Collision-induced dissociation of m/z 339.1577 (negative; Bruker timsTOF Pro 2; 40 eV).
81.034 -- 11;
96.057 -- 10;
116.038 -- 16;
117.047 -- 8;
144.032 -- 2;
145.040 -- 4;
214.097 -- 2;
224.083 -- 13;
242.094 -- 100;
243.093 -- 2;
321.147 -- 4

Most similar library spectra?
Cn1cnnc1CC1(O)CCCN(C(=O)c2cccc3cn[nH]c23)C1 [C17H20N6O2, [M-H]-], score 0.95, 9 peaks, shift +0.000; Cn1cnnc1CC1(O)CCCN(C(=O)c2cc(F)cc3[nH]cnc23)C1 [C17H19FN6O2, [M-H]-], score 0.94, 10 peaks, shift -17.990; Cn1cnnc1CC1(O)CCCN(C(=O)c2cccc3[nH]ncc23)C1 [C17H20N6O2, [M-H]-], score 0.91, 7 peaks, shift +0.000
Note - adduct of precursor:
[M-H]-
Neutral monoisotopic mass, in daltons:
340.1648
Possible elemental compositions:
C17H20N6O2 (+0.6 ppm), C15H33O2PS2 (-2.9 ppm), C16H30ClFO2S (+3.1 ppm), C16H33ClOS2 (-3.4 ppm); 45 CHNOPSFCl formulas within 10 ppm
Formula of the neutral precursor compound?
C17H20N6O2
Label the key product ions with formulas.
242.094 C13H12N3O2-, 224.083 C13H10N3O-, 116.038 C7H4N2-, 96.057 C4H6N3-, 81.034 C5H5O-
Tentative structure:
Cn1cnnc1CC1(O)CCCN(C(=O)c2cccc3[nH]cnc23)C1
